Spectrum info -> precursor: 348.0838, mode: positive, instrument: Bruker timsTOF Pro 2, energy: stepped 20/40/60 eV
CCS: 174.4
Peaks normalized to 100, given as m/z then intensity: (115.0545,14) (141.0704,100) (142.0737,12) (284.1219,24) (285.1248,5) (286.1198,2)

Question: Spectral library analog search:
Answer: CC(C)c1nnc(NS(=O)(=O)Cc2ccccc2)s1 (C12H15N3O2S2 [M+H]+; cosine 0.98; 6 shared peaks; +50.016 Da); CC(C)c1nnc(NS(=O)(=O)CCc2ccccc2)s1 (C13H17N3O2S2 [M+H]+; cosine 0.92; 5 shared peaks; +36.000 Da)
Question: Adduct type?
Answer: [M+H]+
Question: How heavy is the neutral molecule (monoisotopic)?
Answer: 347.0762
Question: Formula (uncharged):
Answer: C16H17N3O2S2
Question: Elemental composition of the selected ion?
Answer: C16H18N3O2S2+
Question: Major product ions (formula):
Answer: 141.0704 C11H9+
Question: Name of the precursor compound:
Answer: 5-[(naphthalen-1-yl)methanesulfonyl]-N-propyl-1,3,4-thiadiazol-2-amine
Question: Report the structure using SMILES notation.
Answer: c1(NCCC)nnc(S(=O)(=O)Cc2cccc3ccccc23)s1
